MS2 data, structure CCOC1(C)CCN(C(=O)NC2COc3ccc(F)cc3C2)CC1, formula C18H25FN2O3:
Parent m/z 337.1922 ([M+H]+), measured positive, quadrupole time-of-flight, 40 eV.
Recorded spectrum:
[77.0398,2]
[79.0552,9]
[81.0706,14] = C6H9+
[82.0661,100] = C5H8N+
[95.0501,22]
[96.0817,4] = C6H10N+
[98.0972,42] = C6H12N+
[103.0549,7]
[107.0497,3]
[123.0611,16] = C8H8F+
[124.0765,13]
[142.0868,8] = C7H12NO2+
[151.0562,43] = C9H8FO+
[180.0824,5] = C10H11FNO+
[223.0884,27] = C11H12FN2O2+
[291.1504,11] = C16H20FN2O2+
